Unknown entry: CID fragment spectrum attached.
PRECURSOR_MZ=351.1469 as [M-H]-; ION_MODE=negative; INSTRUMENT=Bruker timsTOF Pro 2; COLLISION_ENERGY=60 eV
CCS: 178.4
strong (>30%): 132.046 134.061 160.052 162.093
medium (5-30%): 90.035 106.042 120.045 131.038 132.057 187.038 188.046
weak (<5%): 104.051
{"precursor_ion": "C19H19N4O3-", "formula": "C19H20N4O3", "smiles": "Cc1[nH]c2ccnn2c(=O)c1CC(=O)N1CCC(C)c2cccc(O)c21"}
